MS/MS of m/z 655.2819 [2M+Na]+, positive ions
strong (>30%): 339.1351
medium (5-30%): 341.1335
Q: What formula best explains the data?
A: C14H24N2O4S
Q: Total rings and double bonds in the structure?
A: 4
Q: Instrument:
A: Bruker timsTOF Pro 2
Q: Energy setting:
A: 60 eV
Q: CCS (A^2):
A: 258.4
